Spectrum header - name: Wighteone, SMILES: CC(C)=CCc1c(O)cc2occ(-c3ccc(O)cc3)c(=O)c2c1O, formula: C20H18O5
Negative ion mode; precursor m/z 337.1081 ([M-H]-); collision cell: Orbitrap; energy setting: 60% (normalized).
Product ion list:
# Large [>30%]
293.0445,282.0524 [C16H10O5-],281.0446 [C16H9O5-],254.0575 [C15H10O4-],253.0496 [C15H9O4-]
# Medium [5-30%]
337.1074 [C20H17O5-],321.0758 [C19H13O5-],265.0497 [C16H9O4-],238.0624 [C15H10O3-],237.0547 [C15H9O3-],226.0625 [C14H10O3-],225.0547 [C14H9O3-],133.0288 [C8H5O2-]
# Small [<5%]
307.0601 [C18H11O5-],240.0419 [C14H8O4-],210.0676 [C14H10O2-],209.0599 [C14H9O2-],181.0651 [C13H9O-],132.0211 [C8H4O2-]
